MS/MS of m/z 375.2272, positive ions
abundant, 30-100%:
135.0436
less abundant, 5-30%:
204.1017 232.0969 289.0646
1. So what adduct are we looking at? [M+H]+
2. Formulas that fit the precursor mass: C21H30N2O4 (-1.7 ppm), C14H27FN8O3 (+2.4 ppm), C21H36ClFS (-3.0 ppm), C21H33ClF2O (+3.0 ppm), C19H29F3N2O2 (+4.8 ppm); 22 CHNOPSFCl formulas within 5 ppm
3. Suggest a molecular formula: C21H30N2O4
4. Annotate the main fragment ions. 232.0969 C13H14NO3+; 204.1017 C12H14NO2+; 135.0436 C8H7O2+
5. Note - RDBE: 8
6. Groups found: amide; methoxy; benzene ring; pyrrolidine
7. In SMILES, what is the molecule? COc1ccc(C(=O)N2CCCC2C(=O)NCC2CCOC2C(C)C)cc1
8. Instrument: Orbitrap ID-X
9. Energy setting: 30% (normalized)
